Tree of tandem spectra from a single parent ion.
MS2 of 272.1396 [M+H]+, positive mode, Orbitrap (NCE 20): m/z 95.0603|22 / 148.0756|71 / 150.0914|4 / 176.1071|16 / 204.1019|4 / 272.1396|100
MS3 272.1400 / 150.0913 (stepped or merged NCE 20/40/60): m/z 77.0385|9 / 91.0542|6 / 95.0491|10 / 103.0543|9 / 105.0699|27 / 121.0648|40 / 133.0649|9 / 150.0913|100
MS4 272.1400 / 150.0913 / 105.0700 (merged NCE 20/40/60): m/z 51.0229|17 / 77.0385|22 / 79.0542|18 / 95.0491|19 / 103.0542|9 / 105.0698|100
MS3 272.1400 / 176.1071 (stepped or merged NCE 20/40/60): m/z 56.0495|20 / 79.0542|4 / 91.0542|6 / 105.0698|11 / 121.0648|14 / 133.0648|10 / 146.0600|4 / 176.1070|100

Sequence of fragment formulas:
C15H18N3O2+, minus C6H6N2O gives C9H12NO+, minus CH3NO gives C8H9+
C15H18N3O2+, minus C4H4N2O gives C11H14NO+
FORMULA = C15H17N3O2
SMILES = CC(C(=O)N1CCc2ccc(O)cc2C1)n1cccn1
